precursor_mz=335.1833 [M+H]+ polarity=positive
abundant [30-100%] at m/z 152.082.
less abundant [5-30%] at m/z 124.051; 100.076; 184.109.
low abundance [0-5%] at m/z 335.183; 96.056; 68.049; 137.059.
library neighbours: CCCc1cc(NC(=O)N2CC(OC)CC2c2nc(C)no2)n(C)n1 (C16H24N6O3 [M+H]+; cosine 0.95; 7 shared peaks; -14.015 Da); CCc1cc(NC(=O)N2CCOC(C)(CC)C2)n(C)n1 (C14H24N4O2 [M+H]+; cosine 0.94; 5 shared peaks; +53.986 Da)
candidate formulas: C15H22N6O3 (+2.0 ppm), C13H24F2N6S (+2.7 ppm), C13H27N4O4P (-2.9 ppm), C20H24F2O2 (+4.7 ppm), C17H31ClO2S (+8.1 ppm); 35 CHNOPSFCl formulas within 10 ppm
formula: C15H22N6O3
rdbe: 8
smiles: CCc1cc(NC(=O)N2CC(OC)CC2c2nc(C)no2)n(C)n1
instrument: Bruker timsTOF Pro 2
collision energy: 20/40/60 eV combined
ccs: 181.4
